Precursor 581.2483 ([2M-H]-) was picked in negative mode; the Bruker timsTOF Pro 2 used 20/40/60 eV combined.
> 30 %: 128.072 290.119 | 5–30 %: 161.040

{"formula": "C16H18FNO3", "fragments": "290.119 C16H17FNO3-; 161.040 C10H6FO-; 128.072 C6H10NO2-", "smiles": "O=C(O)C1CCN(C(=O)CC=Cc2cccc(F)c2)CC1"}
